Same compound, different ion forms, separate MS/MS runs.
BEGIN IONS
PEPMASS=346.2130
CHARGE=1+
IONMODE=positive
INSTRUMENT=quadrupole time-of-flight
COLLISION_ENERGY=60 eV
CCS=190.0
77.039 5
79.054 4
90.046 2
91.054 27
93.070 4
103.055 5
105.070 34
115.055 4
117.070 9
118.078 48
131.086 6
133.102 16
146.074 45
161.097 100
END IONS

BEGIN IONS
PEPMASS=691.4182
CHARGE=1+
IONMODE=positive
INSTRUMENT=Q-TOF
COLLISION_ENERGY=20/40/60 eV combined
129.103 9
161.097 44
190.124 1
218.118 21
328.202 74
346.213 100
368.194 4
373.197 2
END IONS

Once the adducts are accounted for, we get 345.2057 from 346.2130 as [M+H]+; 345.2055 from 691.4182 as [2M+H]+.
Best-fit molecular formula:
C19H27N3O3
Which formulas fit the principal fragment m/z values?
from the [M+H]+ precursor, 161.097 C11H13O+; 146.074 C8H8N3+; 133.102 C10H13+; 118.078 C9H10+; 117.070 C9H9+
Proposed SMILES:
CC(C)(C)c1ccc(C(=O)NCC(=O)NC2CCNC(=O)CC2)cc1
